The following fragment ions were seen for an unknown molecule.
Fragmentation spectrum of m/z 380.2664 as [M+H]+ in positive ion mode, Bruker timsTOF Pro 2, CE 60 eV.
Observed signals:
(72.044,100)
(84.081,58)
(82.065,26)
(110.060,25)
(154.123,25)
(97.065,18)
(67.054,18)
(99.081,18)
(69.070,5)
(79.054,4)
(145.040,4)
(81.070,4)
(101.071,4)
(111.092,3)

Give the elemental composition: C19H33N5O3. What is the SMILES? CC(C)c1noc(C(NC2CCN(C(=O)N(C)C)CC2)C2CCOCC2)n1. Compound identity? N,N-dimethyl-4-{[(oxan-4-yl)[3-(propan-2-yl)-1,2,4-oxadiazol-5-yl]methyl]amino}piperidine-1-carboxamide.
